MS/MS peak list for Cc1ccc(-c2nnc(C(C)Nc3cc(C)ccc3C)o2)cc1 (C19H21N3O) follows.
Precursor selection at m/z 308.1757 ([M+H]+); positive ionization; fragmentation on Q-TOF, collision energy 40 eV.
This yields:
# LARGE, 30-100%
119.0495; 148.1123
# MEDIUM, 5-30%
91.0543; 133.0891; 161.0712
# SMALL, 0-5%
105.0700; 118.0653; 131.0859; 132.0809; 133.0764
Collision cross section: 180.2
